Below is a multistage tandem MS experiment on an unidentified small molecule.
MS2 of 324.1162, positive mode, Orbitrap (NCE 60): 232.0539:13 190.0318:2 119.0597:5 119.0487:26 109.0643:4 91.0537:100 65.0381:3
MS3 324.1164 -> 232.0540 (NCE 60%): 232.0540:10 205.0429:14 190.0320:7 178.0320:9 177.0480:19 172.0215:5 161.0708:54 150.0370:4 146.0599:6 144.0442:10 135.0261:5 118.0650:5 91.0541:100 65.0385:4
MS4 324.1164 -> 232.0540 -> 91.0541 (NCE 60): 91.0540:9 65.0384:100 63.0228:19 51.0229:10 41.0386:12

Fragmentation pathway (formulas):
C18H18N3OS+ -(C7H8)-> C11H10N3OS+ -(C4H3N3OS)-> C7H7+
1. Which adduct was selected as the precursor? [M+H]+
2. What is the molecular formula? C18H17N3OS
3. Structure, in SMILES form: Cc1ccc(C(=O)c2sc(NCc3ccccc3)nc2N)cc1
